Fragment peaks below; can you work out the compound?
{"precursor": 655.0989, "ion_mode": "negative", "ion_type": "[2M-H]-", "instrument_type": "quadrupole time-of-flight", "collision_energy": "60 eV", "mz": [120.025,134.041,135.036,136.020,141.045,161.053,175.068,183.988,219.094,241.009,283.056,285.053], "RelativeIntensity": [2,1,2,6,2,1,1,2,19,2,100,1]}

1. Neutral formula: C13H13FN2O5S
2. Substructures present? carboxylic acid; nitrile; sulfonamide; benzene ring; morpholine; aryl fluoride
3. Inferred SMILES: N#Cc1ccc(S(=O)(=O)N2CCOCC2CC(=O)O)cc1F
